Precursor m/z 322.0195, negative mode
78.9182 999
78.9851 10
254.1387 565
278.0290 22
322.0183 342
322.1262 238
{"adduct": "[M-H]-", "neutral_mass": "323.0269", "formula": "C13H14BrN3O2", "precursor_ion": "C13H13BrN3O2-", "instrument": "Orbitrap ID-X", "collision_energy": "NCE 20"}
